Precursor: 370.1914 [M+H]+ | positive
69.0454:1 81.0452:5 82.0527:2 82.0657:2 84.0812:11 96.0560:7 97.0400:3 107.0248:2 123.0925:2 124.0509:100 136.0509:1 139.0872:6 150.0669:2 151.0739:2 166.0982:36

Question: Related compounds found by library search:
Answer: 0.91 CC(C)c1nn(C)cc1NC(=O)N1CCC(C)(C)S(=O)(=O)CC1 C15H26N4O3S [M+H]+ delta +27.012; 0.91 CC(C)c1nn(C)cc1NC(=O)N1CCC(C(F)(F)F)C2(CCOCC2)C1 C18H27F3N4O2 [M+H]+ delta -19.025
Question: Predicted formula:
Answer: C16H27N5O3S
Question: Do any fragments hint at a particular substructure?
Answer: 84.0812 = tetrahydropyridinium (piperidine type)
Question: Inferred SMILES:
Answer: C1CCN(C(=O)Nc2cn(C)nc2C(C)C)CC1N1CCCS1(=O)=O
Question: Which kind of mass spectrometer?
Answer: Bruker timsTOF Pro 2
Question: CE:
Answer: 60 eV
Question: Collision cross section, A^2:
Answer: 186.9
